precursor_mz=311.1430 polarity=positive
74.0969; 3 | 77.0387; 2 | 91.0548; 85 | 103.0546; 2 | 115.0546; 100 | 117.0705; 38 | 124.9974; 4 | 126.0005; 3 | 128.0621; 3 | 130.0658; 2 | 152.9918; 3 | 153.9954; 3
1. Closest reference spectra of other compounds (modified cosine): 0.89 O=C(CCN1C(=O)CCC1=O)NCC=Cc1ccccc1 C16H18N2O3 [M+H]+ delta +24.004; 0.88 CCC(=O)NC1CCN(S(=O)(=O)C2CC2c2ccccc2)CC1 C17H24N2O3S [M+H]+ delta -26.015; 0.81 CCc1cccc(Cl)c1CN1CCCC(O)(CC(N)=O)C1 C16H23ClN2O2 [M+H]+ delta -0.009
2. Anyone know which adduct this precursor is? [M+H]+
3. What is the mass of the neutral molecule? 310.1351
4. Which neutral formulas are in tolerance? C15H22N2O3S (+2.0 ppm), C12H20F2N2O5 (+5.5 ppm), C17H20F2O3 (-7.5 ppm), C15H19FN2O4 (+9.2 ppm); 37 CHNOPSFCl formulas within 10 ppm
5. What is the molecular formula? C15H22N2O3S
6. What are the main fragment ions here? 117.0705 C9H9+, 115.0546 C9H7+, 91.0548 C7H7+
7. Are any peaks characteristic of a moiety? 91.0548 = benzyl/tropylium
8. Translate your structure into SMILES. CCN(CC)S(=O)(=O)CC(=O)NCC1Cc2ccccc21
9. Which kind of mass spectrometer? Bruker timsTOF Pro 2
10. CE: 60 eV
11. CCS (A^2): 172.3
